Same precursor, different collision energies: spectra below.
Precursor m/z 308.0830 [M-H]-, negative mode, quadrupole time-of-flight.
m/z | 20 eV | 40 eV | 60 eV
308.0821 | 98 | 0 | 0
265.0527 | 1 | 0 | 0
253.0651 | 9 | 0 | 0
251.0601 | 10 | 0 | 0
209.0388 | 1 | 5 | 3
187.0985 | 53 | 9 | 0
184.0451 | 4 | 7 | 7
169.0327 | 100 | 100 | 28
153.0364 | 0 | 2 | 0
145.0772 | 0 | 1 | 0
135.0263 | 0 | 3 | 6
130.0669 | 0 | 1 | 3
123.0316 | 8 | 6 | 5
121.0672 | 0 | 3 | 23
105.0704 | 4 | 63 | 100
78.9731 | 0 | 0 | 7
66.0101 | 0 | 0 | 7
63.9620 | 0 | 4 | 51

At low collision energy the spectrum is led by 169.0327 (C8H9O2S-); at high energy, 105.0704 (C8H9-) takes over.
Q: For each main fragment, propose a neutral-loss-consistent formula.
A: 251.0601 C10H11N4O2S-; 169.0327 C8H9O2S-; 105.0704 C8H9-; 63.9620 O2S-
Q: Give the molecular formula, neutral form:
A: C12H15N5O3S
Q: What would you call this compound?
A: 5-(2,4-dimethylbenzenesulfonamido)-N-methyl-1H-1,2,3-triazole-4-carboxamide
Q: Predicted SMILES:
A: CNC(=O)c1nn[nH]c1NS(=O)(=O)c1ccc(C)cc1C
